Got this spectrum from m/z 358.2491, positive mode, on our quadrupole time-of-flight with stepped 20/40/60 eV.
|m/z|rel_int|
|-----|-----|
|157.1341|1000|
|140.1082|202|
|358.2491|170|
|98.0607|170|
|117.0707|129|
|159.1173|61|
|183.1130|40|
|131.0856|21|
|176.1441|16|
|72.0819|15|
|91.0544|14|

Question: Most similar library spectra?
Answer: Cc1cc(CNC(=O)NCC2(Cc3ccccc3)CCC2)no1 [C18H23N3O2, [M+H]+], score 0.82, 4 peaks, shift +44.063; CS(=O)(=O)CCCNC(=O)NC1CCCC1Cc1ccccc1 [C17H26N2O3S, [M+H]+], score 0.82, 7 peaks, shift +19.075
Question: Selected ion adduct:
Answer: [M+H]+
Question: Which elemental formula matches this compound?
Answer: C21H31N3O2
Question: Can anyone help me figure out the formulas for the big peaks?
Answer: 159.1173 C12H15+, 157.1341 C8H17N2O+, 140.1082 C8H14NO+, 117.0707 C9H9+, 98.0607 C5H8NO+
Question: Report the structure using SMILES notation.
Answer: CCCN1CC(CNC(=O)NCC2CCc3ccccc3CC2)CC1=O
